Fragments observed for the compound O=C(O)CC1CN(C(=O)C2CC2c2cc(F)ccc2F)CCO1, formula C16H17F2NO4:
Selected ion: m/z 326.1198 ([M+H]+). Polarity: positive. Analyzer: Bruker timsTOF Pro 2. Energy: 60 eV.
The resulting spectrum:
127.035	999	C7H5F2+
133.046	796
151.036	272	C9H5F2+
153.051	256	C9H7F2+
86.061	119	C4H8NO+
101.020	39
107.028	31	C7H4F+
100.077	26	C5H10NO+
CCS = 169.6
